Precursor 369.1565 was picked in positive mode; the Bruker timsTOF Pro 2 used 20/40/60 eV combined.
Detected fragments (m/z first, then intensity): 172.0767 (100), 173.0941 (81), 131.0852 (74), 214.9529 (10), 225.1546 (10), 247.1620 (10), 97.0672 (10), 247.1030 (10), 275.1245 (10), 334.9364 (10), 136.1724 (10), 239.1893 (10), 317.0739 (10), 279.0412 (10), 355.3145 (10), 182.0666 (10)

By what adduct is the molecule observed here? [M+H]+. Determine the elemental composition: C19H20N4O4. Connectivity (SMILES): Cc1nnc(C2COCCN2C(=O)C(C)n2ccc3ccccc3c2=O)o1. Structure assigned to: 2-{1-[3-(5-methyl-1,3,4-oxadiazol-2-yl)morpholin-4-yl]-1-oxopropan-2-yl}-1,2-dihydroisoquinolin-1-one.
